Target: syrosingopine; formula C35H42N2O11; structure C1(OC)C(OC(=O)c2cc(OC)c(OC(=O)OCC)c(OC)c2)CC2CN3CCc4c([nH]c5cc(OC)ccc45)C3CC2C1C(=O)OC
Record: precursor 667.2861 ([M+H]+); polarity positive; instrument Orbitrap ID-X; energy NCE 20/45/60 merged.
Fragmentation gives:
{"peaks": {"174.092": 100,"181.050": 58,"159.068": 15,"192.102": 12,"236.129": 11,"171.065": 7,"160.076": 7,"131.073": 7,"143.073": 6,"224.129": 6,"188.107": 5,"65.038": 5,"209.082": 4,"130.065": 4,"200.107": 4,"132.081": 4,"204.102": 3,"144.081": 3,"148.076": 3,"91.054": 3}}
